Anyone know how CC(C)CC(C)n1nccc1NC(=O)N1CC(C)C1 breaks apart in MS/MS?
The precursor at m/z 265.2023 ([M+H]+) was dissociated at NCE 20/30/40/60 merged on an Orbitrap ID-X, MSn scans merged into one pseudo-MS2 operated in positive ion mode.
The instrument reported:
# major (>30%)
72.0806 [C4H10N+], 82.0399 [C3H4N3+], 110.0348 [C4H4N3O+], 181.1084 [C8H13N4O+]
# moderate (5-30%)
55.0290 [C2H3N2+], 55.0541 [C4H7+], 69.0083 [C2HN2O+], 166.0975, 194.1288 [C10H16N3O+]
# minor (<5%)
42.0339 [C2H4N+], 56.0131 [C2H2NO+], 109.0759 [C6H9N2+], 149.1072 [C9H13N2+], 237.1713 [C12H21N4O+], 265.2027 [C14H25N4O+]
